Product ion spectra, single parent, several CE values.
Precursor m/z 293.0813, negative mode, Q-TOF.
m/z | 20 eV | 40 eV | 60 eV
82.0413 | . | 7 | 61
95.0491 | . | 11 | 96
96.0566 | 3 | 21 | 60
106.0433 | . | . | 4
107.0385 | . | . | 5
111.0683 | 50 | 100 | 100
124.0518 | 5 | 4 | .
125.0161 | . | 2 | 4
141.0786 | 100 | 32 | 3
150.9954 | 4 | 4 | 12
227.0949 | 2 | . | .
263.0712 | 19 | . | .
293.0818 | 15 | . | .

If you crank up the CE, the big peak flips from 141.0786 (C5H9N4O-) to 111.0683 (C4H7N4-).
Adduct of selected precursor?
[M-H]-
For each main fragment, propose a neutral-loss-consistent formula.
263.0712 C12H12ClN4O-, 150.9954 C8H4ClO-, 141.0786 C5H9N4O-, 111.0683 C4H7N4-, 96.0566 C4H6N3-, 82.0413 C3H4N3-
What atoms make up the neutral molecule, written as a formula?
C13H15ClN4O2
What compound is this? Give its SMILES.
Cc1nc(C(CO)NC(=O)Cc2ccc(Cl)cc2)n[nH]1
